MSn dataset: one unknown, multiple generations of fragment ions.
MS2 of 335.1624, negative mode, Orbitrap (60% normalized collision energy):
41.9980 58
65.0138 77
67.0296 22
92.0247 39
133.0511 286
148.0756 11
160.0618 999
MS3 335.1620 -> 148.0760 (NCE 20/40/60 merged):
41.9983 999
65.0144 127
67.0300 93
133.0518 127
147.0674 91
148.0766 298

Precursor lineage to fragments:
C18H19N6O- -(C9H9N5)-> C9H10NO-
Question: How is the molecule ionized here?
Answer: [M-H]-
Question: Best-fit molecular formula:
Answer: C18H20N6O
Question: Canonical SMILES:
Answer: N(CCNc1cc(-n2cccn2)ncn1)C(=O)c1ccc(CC)cc1
